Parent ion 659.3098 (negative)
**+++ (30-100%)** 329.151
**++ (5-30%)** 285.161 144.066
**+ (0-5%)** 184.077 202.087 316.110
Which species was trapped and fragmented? [2M-H]-
MolecularFormula: C18H22N2O4
In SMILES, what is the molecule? CCc1cccc2c(CC(=O)N3CCOC(CC(=O)O)C3)c[nH]c12
Which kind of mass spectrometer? Bruker timsTOF Pro 2
Energy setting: 40 eV
Collision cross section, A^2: 250.2
